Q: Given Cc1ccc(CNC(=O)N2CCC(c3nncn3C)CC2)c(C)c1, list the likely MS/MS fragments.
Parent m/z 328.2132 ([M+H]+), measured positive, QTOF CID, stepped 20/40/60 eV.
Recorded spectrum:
91.0553 = 11 <C7H7+>; 103.0554 = 3 <C8H7+>; 104.0630 = 3 <C8H8+>; 117.0708 = 4 <C9H9+>; 119.0865 = 100 <C9H11+>;
122.0723 = 2 <C6H8N3+>; 150.1037 = 7 <C8H12N3+>; 165.1145 = 2 <C8H13N4+>; 167.1298 = 5 <C8H15N4+>; 193.1090 = 28 <C9H13N4O+>;
210.1354 = 9 <C9H16N5O+>; 328.2135 = 31 <C18H26N5O+>
